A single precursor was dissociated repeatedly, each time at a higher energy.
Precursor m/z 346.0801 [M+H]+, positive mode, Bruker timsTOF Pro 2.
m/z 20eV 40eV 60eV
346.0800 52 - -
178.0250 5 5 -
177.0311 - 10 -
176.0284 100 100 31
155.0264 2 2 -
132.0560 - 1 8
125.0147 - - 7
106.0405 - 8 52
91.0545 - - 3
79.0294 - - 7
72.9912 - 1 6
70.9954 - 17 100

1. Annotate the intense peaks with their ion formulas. 176.0284 C8H6N3S+
2. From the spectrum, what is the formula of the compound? C15H15N5OS2
3. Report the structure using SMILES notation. CCCc1cc(O)nc(SCc2csc(-c3ncccn3)n2)n1
4. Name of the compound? 6-propyl-2-({[2-(pyrimidin-2-yl)-1,3-thiazol-4-yl]methyl}sulfanyl)pyrimidin-4-ol
